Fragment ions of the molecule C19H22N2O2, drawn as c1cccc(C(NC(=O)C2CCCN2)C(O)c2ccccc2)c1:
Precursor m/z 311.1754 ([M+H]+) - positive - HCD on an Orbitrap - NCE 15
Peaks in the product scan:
Abundant (30-100%):
70.065 [C4H8N+]	196.112 [C14H14N+]	224.107 [C15H14NO+]	293.166 [C19H21N2O+]
Less abundant (5-30%):
311.176 [C19H23N2O2+]
Low abundance (0-5%):
115.086 [C5H11N2O+]	197.096 [C14H13O+]	214.123 [C14H16NO+]
